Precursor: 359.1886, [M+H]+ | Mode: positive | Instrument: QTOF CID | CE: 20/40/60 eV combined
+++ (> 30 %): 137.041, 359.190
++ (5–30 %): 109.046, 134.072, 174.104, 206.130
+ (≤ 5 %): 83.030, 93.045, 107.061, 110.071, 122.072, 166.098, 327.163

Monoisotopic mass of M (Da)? 358.1805. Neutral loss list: CH4O (methanol) to 327.163. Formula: C19H23FN4O2. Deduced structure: COC1CC(CNC(=O)c2cc(F)ccc2C)N(c2cc(C)ncn2)C1.
